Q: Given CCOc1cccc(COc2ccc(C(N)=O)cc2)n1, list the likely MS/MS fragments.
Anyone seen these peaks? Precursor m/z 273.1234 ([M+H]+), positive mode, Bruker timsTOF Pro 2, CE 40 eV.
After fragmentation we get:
strong (>30%): 80.0495 109.0525
medium (5-30%): 77.0387 81.0338 91.0417 108.0447 136.0763 137.0836 182.0607
weak (<5%): 91.0545 93.0699 108.0810 121.0293 154.0654 210.0546
